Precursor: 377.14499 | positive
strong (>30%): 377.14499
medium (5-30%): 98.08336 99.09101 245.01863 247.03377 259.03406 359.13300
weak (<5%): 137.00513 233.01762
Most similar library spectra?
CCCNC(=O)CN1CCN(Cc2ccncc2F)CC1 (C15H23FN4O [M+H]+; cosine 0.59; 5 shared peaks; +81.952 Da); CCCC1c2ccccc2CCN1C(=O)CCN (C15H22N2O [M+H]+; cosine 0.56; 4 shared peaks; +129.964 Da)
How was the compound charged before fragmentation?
[M+H]+
Neutral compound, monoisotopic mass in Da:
376.1376
From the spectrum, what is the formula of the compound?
C20H25ClN2OS
double_bond_equivalents:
9
Which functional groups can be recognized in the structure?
alcohol, tertiary amine, benzene ring, piperazine, aryl chloride
Write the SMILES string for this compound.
CC(O)c1cc(Cl)ccc1Sc1ccccc1CN1CCN(C)CC1
MS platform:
Orbitrap ID-X
Energy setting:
20% (normalized)
